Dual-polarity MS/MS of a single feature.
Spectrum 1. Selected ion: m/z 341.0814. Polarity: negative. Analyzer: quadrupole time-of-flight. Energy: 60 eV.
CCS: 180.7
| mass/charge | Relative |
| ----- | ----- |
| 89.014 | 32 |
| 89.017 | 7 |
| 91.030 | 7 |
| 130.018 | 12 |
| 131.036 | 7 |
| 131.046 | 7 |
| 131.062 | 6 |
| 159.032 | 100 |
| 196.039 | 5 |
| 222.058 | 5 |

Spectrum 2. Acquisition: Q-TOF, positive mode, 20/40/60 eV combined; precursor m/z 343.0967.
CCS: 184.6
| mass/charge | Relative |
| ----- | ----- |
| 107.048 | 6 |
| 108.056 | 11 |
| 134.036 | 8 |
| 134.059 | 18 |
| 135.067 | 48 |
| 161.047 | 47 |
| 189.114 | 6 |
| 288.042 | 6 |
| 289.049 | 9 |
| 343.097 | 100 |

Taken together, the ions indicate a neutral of 342.0887 from 341.0814 as [M-H]-, 342.0894 from 343.0967 as [M+H]+.
FORMULA	C17H15ClN4O2
FRAGMENTS	from the [M-H]- precursor, 159.032 C7H3N4O-, 131.036 C6H3N4-
SMILES	O=C(Nc1ccc2nncn2c1)c1c(Cl)cccc1OCC1CC1
